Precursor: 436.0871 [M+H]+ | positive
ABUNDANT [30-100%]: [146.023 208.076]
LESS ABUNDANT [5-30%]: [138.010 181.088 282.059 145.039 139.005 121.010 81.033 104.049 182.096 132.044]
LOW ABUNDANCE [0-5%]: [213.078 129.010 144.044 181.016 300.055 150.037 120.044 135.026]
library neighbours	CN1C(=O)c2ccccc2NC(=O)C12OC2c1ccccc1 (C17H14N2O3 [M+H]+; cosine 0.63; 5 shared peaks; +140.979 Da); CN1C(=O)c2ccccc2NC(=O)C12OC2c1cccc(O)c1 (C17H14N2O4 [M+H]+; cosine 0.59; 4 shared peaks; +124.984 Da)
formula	C23H18ClN3O2S
smiles	O=C(NN=Cc1ccc(Cl)cc1)c1ccc(N2C(=O)CSC2c2ccccc2)cc1
name	N'-(4-chlorobenzylidene)-4-(4-oxo-2-phenyl-1,3-thiazolidin-3-yl)benzohydrazide
instrument	Orbitrap ID-X
collision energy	60% (normalized)
